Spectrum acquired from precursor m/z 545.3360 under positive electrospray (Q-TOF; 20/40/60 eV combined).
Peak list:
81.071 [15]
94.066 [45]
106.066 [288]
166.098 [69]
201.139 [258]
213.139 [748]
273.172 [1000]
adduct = [2M+H]+
formula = C15H20N4O
name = ({4-[(3-cyanocyclohexyl)amino]phenyl}methyl)urea
smiles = N#CC1CCCC(Nc2ccc(CNC(N)=O)cc2)C1
